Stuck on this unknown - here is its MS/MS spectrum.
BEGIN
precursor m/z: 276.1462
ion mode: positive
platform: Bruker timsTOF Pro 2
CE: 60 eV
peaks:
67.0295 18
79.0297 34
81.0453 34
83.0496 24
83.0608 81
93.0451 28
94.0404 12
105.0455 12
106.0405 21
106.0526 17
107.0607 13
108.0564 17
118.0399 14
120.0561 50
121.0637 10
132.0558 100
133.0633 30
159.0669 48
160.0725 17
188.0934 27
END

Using [M+H]+, the arithmetic 276.1462 - 1.0073 gives 275.1389 Da for M.
Candidates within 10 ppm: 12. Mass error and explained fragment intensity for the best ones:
C10H18FN5O3 -1.6 ppm, 50%
C13H17N5O2 +2.5 ppm, 97%
C11H22N3O3P -3.5 ppm, 55%
Best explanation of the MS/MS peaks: C13H17N5O2 (+2.5 ppm, RDBE 8).
Explaining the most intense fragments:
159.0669 C8H7N4+, loss of C5H11NO2
132.0558 C7H6N3+, loss of C6H12N2O2
120.0561 C6H6N3+, loss of C7H12N2O2
93.0451 C5H5N2+, loss of C8H13N3O2
83.0608 C4H7N2+, loss of C9H11N3O2
81.0453 C4H5N2+, loss of C9H13N3O2
79.0297 C4H3N2+, loss of C9H15N3O2
Cleaved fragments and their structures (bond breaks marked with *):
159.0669 *c1cncc(-n2ccnc2C)n1
83.0608 *n1ccnc1C
81.0453 *n1ccnc1C
79.0297 *n1ccnc1C
So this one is 3-({[6-(2-methyl-1H-imidazol-1-yl)pyrazin-2-yl]amino}methyl)oxolan-3-ol, C13H17N5O2, with SMILES Cc1nccn1-c1cncc(NCC2(O)CCOC2)n1.
